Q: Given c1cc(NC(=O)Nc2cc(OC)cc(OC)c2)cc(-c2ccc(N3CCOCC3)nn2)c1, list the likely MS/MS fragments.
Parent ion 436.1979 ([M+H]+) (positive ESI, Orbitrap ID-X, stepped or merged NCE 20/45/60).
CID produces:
m/z (Th),Rel. Int.,ion
154.086,13,C8H12NO2+
198.066,13,C11H8N3O+
239.093,11,C13H11N4O+
257.139,5,C14H17N4O+
283.119,100,C15H15N4O2+
436.198,63,C23H26N5O4+
